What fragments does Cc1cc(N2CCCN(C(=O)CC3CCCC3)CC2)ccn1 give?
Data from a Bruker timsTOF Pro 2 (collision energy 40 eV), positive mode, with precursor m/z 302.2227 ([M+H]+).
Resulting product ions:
major [above 30% of base peak] | 302.2233 [C18H28N3O+] / 192.1501 [C11H18N3+] / 135.0922 [C8H11N2+] / 84.0814 [C5H10N+]
moderate [5-30%] | 194.1545 [C12H20NO+] / 149.1079 [C9H13N2+] / 147.0921 [C9H11N2+] / 121.0766 [C7H9N2+] / 109.0755 [C6H9N2+] / 83.0861 [C6H11+]
minor [below 5%] | 164.1193 [C9H14N3+] / 111.0809 [C7H11O+] / 93.0578 [C6H7N+]
